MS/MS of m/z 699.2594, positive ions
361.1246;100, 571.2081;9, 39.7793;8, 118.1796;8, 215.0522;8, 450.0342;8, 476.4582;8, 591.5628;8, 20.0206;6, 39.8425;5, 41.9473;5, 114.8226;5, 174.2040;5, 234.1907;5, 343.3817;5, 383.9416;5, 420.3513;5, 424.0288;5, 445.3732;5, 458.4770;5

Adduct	[2M+Na]+
Formula	C16H17F3N4O
Instrument	Bruker timsTOF Pro 2
Collision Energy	60 eV
Ccs	241.4
